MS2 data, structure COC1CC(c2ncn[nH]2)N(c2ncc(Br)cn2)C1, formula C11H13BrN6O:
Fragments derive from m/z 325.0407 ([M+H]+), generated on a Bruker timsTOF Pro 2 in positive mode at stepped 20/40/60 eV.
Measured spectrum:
mass=325.041;height=100(C11H14BrN6O+) mass=223.983;height=72(C8H7BrN3+) mass=197.967;height=62(C6H5BrN3+) mass=229.993;height=60(C7H9BrN3O+) mass=256.008;height=34(C9H11BrN3O+) mass=293.016;height=30(C10H10BrN6+) mass=120.056;height=29(C6H6N3+) mass=119.049;height=16 mass=173.966;height=8(C4H5BrN3+) mass=156.941;height=8(C4H2BrN2+) mass=78.034;height=6(C5H4N+) mass=199.984;height=6(C6H7BrN3+) mass=196.971;height=5(C7H6BrN2+) mass=214.970;height=5 mass=185.967;height=4(C5H5BrN3+) mass=145.065;height=4 mass=92.038;height=3(C5H4N2+) mass=118.053;height=2 mass=95.048;height=2
